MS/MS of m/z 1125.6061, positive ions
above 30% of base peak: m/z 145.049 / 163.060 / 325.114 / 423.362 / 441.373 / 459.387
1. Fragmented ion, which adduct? [M+H]+
2. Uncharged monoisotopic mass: 1124.5979
3. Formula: C54H92O24
4. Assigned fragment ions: 325.114 C12H21O10+, 163.060 C6H11O5+, 145.049 C6H9O4+
5. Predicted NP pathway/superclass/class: Terpenoids > Triterpenoids > Cucurbitane triterpenoids
6. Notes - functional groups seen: alcohol, glycoside, steroid-type tetracycle
7. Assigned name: Mogroside IV
8. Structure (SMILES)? CC(CCC(OC1OC(CO)C(O)C(O)C1OC1OC(CO)C(O)C(O)C1O)C(C)(C)O)C1CCC2(C)C3CC=C4C(CCC(OC5OC(COC6OC(CO)C(O)C(O)C6O)C(O)C(O)C5O)C4(C)C)C3(C)C(O)CC12C
9. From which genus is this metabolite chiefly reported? Siraitia
10. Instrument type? Orbitrap ID-X
11. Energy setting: 15% (normalized)
